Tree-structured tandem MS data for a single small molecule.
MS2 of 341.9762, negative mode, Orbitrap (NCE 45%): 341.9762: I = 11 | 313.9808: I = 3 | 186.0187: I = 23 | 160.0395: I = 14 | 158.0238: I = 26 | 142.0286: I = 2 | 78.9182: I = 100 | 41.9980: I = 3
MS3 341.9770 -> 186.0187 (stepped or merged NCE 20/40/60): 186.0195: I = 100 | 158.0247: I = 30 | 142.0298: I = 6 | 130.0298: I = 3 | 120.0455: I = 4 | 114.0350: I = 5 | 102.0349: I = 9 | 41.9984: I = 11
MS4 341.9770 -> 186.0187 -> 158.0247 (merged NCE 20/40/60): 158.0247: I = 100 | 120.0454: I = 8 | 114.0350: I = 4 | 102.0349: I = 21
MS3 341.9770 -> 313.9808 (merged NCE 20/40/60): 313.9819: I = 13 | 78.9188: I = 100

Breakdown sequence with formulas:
C16H9BrNO3- -(C6H5Br)-> C10H4NO3- -(CO)-> C9H4NO2-
C16H9BrNO3- -(CO)-> C15H9BrNO2-
adduct	[M-H]-
formula	C16H10BrNO3
smiles	C(=O)(Nc1ccc2oc(=O)ccc2c1)c1cccc(Br)c1
